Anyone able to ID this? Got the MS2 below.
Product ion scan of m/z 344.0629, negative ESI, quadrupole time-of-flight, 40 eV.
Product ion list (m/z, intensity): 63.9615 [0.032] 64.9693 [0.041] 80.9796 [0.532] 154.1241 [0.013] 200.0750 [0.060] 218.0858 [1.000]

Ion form [M-H]-; neutral M computed as 344.0629 + 1.0073 = 345.0702.
93 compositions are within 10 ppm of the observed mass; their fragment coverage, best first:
C14H19NO5S2 -0.8 ppm, 100%
C9H20ClN5O3S2 +1.6 ppm, 100%
C11H17F2NO7S +2.3 ppm, 100%
C11H20FNO6S2 -4.1 ppm, 100%
Tie-break: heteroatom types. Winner C14H19NO5S2 (-0.8 ppm, RDBE 6); runner-up C9H20ClN5O3S2 needs more element kinds.
MS2 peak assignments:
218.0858 C9H16NO3S-, loss of C5H2O2S
200.0750 C9H14NO2S-, loss of C5H4O3S
80.9796 C4HS-, loss of C10H17NO5S
64.9693 HO2S-, loss of C14H17NO3S
63.9615 O2S-, loss of C14H18NO3S
Explained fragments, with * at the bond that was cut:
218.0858 *S(=O)(=O)NC(C1CC1)C1CCCCO1
80.9796 *c1csc(*)c1
The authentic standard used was 5-{[cyclopropyl(oxan-2-yl)methyl]sulfamoyl}thiophene-3-carboxylic acid, C14H19NO5S2, SMILES O=C(O)c1csc(S(=O)(=O)NC(C2CC2)C2CCCCO2)c1.
